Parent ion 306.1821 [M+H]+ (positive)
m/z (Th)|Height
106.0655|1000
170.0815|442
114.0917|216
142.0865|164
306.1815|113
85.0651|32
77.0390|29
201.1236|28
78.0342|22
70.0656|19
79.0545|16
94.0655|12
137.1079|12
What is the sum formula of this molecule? C16H23N3O3. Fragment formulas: 170.0815 C8H12NO3+; 142.0865 C7H12NO2+; 114.0917 C6H12NO+; 106.0655 C7H8N+; 85.0651 C5H9O+. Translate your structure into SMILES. CN(CCc1ccncc1)C(=O)CN1CCCCC(O)C1=O. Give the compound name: 2-(3-hydroxy-2-oxoazepan-1-yl)-N-methyl-N-[2-(pyridin-4-yl)ethyl]acetamide. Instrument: Bruker timsTOF Pro 2. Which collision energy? stepped 20/40/60 eV. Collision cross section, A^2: 164.2.
